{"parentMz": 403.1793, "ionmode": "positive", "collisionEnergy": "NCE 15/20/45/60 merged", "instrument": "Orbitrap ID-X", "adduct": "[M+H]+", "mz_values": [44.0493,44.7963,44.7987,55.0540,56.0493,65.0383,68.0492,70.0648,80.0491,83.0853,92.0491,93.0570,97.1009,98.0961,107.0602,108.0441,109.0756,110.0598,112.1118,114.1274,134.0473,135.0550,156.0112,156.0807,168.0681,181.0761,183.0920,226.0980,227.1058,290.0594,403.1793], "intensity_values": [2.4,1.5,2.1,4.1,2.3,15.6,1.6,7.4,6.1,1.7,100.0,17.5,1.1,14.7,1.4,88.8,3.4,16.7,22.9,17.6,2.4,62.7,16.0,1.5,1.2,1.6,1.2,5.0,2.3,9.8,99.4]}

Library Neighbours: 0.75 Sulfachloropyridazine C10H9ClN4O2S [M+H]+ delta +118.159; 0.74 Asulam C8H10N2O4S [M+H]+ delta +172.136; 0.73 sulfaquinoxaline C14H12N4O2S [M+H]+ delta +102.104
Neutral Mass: 402.1726
Formula: C20H26N4O3S
Precursor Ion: C20H27N4O3S+
Smiles: CC1CC(C)CN(S(=O)(=O)c2ccc(NC(=O)NCc3cccnc3)cc2)C1
